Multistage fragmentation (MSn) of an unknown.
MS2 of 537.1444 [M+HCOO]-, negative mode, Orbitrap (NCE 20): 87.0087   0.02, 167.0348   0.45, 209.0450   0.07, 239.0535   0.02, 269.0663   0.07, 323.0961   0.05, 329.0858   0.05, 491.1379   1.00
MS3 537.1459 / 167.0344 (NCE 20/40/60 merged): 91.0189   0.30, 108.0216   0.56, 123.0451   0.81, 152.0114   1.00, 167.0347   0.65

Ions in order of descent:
C21H29O16-, minus C13H22O12 gives C8H7O4-
Q: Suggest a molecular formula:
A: C20H28O14
Q: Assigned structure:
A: COc1cc(C(=O)OCC2OC(OC3(CO)OC(CO)C(O)C3O)C(O)C(O)C2O)ccc1O
Q: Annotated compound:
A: 6-O-Vanilloylsucrose
